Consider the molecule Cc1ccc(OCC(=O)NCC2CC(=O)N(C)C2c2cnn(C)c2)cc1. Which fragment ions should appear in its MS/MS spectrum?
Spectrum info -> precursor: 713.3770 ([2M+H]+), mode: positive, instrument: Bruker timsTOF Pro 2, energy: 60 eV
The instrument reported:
high (> 30 %): [192.1136 [C10H14N3O+]	110.0605 [C6H8NO+]	180.1132 [C9H14N3O+]	161.0715 [C9H9N2O+]]
mid (5–30 %): [135.0931 [C8H11N2+]]
low (≤ 5 %): [193.1088 [C9H13N4O+]	121.0758 [C7H9N2+]]
